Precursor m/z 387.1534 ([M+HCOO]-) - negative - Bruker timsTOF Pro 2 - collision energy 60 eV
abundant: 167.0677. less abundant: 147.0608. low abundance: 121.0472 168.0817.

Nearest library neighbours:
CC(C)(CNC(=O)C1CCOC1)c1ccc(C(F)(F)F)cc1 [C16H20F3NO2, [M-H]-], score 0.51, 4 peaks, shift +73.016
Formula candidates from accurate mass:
C17H21F3N2O2 (-0.9 ppm), C12H27N2O7P (-1.1 ppm), C10H21F3N8S (-2.9 ppm), C15H20F6N2 (+6.2 ppm); 51 CHNOPSFCl formulas within 10 ppm
What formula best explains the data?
C17H21F3N2O2
What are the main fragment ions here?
167.0677 C10H9F2-, 147.0608 C10H8F-
Detected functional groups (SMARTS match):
amide, lactam, benzene ring, trifluoromethyl
Can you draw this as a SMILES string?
CC(C)(CNC(=O)C1CCNC(=O)C1)c1ccc(C(F)(F)F)cc1
Exam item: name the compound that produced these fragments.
N-{2-methyl-2-[4-(trifluoromethyl)phenyl]propyl}-2-oxopiperidine-4-carboxamide
